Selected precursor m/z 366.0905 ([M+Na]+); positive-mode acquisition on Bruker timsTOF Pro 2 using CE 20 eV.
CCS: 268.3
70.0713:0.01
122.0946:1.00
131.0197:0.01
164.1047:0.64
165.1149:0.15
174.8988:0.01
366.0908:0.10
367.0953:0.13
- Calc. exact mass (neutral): 343.1009
- Candidate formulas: C14H16ClF2N5O (+0.4 ppm), C16H22ClNO3S (+1.1 ppm), C11H19F6NO2S (-8.1 ppm), C15H19FNO5P (+8.1 ppm); 76 CHNOPSFCl formulas within 10 ppm
- Give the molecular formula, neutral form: C16H22ClNO3S
- Give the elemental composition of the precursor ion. C16H22ClNNaO3S+
- Ring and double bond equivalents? 6
- 2D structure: CC1CCN(C(=O)CS(=O)(=O)C(C)c2ccc(Cl)cc2)CC1
